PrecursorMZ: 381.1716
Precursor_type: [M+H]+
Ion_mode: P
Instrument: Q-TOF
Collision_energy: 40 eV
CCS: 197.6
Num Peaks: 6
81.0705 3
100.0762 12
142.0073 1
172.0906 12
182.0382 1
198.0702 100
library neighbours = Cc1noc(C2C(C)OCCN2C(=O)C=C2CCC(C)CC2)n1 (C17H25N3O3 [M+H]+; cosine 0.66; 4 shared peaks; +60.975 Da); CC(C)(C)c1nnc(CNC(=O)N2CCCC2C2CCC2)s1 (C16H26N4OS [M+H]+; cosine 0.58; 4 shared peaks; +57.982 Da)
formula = C16H24N6O3S
fragments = 198.0702 C8H12N3OS+, 172.0906 C7H14N3S+, 100.0762 C5H10NO+
groups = urea
smiles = s1c(CCC(C)C)nnc1NC(=O)NC1(c2nc(C)no2)CCOCC1
